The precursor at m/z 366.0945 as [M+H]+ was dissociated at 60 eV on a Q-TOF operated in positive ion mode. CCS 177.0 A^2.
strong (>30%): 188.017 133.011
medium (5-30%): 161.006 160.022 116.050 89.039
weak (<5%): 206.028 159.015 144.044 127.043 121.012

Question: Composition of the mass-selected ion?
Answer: C16H20N3O3S2+
Question: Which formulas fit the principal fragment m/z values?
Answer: 188.017 C10H6NOS+; 160.022 C9H6NS+
Question: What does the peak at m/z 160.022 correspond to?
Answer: C9H6NS+
Question: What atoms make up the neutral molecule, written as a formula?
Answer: C16H19N3O3S2
Question: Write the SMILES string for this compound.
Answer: CC1CN(C(=O)c2ncsc2-c2ccccc2)CCN1S(C)(=O)=O
